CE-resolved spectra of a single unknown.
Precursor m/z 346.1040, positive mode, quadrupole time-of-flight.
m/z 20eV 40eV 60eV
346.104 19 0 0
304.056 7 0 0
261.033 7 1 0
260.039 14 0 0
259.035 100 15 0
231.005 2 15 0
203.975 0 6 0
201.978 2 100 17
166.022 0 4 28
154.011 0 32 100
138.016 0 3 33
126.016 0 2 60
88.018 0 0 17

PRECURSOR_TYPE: [M+H]+
For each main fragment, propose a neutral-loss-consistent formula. 259.035 C10H9F2N2O2S+; 231.005 C8H5F2N2O2S+; 201.978 C7H2F2NO2S+; 138.016 C7H2F2N+
Neutral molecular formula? C14H17F2N3O3S
Candidate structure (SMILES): CCN(CC(=O)NC(C)C)S(=O)(=O)c1c(F)cc(C#N)cc1F
